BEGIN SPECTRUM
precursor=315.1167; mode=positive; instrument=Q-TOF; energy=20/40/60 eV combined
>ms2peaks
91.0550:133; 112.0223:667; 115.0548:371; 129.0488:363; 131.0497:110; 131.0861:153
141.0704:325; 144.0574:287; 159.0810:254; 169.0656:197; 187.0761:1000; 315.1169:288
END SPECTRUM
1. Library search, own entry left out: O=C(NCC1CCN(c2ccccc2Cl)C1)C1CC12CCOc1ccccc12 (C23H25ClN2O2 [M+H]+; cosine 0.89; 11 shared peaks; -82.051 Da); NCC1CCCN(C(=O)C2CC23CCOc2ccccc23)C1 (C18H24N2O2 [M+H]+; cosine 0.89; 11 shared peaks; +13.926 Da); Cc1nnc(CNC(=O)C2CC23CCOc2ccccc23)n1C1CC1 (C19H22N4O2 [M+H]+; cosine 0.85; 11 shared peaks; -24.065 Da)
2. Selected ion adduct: [M+H]+
3. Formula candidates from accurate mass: C17H18N2O2S (+1.7 ppm), C9H22N4O4S2 (+3.7 ppm), C13H18N2O7 (-6.3 ppm); 53 CHNOPSFCl formulas within 10 ppm
4. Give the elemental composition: C17H18N2O2S
5. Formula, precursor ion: C17H19N2O2S+
6. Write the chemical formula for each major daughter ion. 187.0761 C12H11O2+; 115.0548 C9H7+; 112.0223 C5H6NS+
7. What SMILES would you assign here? Cc1cnc(CNC(=O)C2CC23CCOc2ccccc23)s1
